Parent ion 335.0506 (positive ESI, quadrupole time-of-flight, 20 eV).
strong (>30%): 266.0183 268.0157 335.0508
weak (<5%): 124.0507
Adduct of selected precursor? [M+H]+
Neutral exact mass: 334.0429
PRECURSOR_FORMULA: C14H16BrN4O+
Neutral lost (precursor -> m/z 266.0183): C2H3N3
Write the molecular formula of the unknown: C14H15BrN4O
Does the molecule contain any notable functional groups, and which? amide, benzene ring, aryl bromide
Resolved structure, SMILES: O=C(CCn1cncn1)N1CCCc2cc(Br)ccc21
Compound: 1-(6-bromo-1,2,3,4-tetrahydroquinolin-1-yl)-3-(1H-1,2,4-triazol-1-yl)propan-1-one
